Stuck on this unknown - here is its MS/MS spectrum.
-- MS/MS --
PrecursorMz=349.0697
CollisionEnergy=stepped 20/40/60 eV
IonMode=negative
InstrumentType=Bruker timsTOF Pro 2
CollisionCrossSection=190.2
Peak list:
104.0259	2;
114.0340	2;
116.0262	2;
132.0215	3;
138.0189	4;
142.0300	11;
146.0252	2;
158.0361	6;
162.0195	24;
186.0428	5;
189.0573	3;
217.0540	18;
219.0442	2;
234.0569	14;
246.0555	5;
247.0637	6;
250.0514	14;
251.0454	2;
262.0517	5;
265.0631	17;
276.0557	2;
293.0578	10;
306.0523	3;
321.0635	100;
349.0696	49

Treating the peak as [M-H]- leaves a neutral of 349.0697 + 1.0073 = 350.0770 Da.
Formula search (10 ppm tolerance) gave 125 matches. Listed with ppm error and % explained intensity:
C9H16ClN8O3P -0.5 ppm, 100%
C13H11FN6O5 -1.5 ppm, 100%
C16H10N6O4 +1.8 ppm, 100%
Rather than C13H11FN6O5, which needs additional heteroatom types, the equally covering C16H10N6O4 is selected (+1.8 ppm, RDBE 15).
Identify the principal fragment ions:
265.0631 C15H9N2O3-, loss of CN4O
250.0514 C15H8NO3-, loss of CHN5O
234.0569 C15H8NO2-, loss of CHN5O2
162.0195 C8H4NO3-, loss of C8H5N5O
142.0300 C9H4NO-, loss of C7H5N5O3
Fragment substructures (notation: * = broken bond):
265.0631 *c1cccc(NC(=O)c2cc3cc([N+](*)=O)ccc3o2)c1
234.0569 *c1cccc(NC(=O)c2cc3cc(*)ccc3o2)c1
162.0195 *c1cc2cc([N+](=O)[O-])ccc2o1
So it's O=C(Nc1cccc(-c2nnn[nH]2)c1)c1cc2cc([N+](=O)[O-])ccc2o1, which fits C16H10N6O4.
